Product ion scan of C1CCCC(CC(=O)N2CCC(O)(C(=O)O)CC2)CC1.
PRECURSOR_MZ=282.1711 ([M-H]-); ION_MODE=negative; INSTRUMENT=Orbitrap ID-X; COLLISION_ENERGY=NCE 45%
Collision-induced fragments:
No. m/z RA annotation
1 282.1704 9 C15H24NO4-
2 154.1230 100 C9H16NO-
3 144.0659 19 C6H10NO3-
4 69.0340 8 C4H5O-
5 41.9981 4 CNO-
